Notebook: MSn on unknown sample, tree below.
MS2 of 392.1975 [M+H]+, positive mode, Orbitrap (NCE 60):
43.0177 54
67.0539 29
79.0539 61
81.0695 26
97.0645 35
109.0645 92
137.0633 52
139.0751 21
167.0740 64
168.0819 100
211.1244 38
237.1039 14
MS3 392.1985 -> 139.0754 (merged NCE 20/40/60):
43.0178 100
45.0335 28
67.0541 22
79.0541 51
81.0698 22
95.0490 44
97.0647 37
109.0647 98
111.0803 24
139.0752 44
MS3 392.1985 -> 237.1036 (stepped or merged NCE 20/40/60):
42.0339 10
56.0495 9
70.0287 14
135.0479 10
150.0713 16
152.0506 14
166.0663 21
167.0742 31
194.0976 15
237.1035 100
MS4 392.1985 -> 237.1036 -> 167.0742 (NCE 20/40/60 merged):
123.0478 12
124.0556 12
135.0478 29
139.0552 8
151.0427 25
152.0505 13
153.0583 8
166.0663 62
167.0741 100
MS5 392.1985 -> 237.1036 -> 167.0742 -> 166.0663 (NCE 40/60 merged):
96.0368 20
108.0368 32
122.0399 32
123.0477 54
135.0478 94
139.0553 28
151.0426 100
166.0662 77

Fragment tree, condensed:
C20H27FN3O4+ -(C12H16FN3O2)-> C8H11O2+
C20H27FN3O4+ -(C8H13NO2)-> C12H14FN2O2+ -(C3H4NO)-> C9H10FNO+ -(H)-> C9H9FNO+
Question: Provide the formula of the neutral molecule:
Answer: C20H26FN3O4
Question: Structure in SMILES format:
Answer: COCC(NC(=O)N1CCN(c2ccc(F)c(OC)c2)CC1)c1ccc(C)o1
